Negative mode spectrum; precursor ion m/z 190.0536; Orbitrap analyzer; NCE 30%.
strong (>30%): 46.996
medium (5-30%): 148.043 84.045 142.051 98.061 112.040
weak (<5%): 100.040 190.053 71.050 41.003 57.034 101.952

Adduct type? [M-H]-
Loss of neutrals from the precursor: C2H2O (ketene) to 148.043, CH4S (methanethiol) to 142.051
Q: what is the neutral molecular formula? C7H13NO3S
So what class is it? Carboxylic acids and derivatives / Amino acids, peptides, and analogues
Give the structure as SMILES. C(CC(NC(C)=O)C(=O)O)SC
Compound: N-Acetyl-L-methionine
